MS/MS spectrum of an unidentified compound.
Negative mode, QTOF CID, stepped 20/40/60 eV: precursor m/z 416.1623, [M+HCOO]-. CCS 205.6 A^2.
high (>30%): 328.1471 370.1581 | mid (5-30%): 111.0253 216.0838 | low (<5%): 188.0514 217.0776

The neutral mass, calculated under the [M+HCOO]- assumption, is 416.1623 - 44.9982 = 371.1641 Da.
How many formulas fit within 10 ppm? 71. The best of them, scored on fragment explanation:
C16H21N9S +0.1 ppm, 100%
C20H22FN3O3 -1.1 ppm, 100%
C23H21N3O2 +1.9 ppm, 100%
C18H22ClN7 +4.2 ppm, 100%
Candidates C20H22FN3O3 and C16H21N9S share identical fragment coverage; final call C20H22FN3O3 (-1.1 ppm, RDBE 11).
Identify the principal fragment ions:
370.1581 C20H21FN3O3-, loss of formic acid from the adduct (CH2O2)
328.1471 C18H19FN3O2-, loss of C3H4O3
188.0514 C11H7FNO-, loss of C10H16N2O4
111.0253 C6H4FO-, loss of C15H19N3O4
Substructures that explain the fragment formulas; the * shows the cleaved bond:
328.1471 *N1CCCC(C(=O)NCc2ccc(Oc3cccc(F)c3)nc2)C1
188.0514 *c1ccc(Oc2cccc(F)c2)nc1
111.0253 *Oc1cccc(F)c1
Record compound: 1-acetyl-N-{[6-(3-fluorophenoxy)pyridin-3-yl]methyl}piperidine-3-carboxamide [C20H22FN3O3] CC(=O)N1CCCC(C(=O)NCc2ccc(Oc3cccc(F)c3)nc2)C1
Positional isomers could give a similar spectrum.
